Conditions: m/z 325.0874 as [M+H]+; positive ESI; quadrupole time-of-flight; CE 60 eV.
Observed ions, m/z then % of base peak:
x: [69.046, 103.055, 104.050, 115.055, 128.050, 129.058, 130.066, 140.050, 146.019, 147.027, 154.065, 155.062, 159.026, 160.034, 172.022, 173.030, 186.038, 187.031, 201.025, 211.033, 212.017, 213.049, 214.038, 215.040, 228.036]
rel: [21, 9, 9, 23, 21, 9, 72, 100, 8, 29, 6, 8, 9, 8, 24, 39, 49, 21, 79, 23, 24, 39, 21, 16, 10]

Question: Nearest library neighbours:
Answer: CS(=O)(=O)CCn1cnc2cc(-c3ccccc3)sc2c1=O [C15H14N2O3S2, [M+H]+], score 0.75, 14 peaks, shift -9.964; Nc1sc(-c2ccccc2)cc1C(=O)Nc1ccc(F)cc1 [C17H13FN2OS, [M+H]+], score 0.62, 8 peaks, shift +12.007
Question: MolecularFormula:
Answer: C15H12N6OS
Question: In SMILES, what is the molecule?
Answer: Cn1nnnc1Cn1cnc2cc(-c3ccccc3)sc2c1=O
Question: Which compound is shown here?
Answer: 3-[(1-methyl-1H-1,2,3,4-tetrazol-5-yl)methyl]-6-phenyl-3H,4H-thieno[3,2-d]pyrimidin-4-one
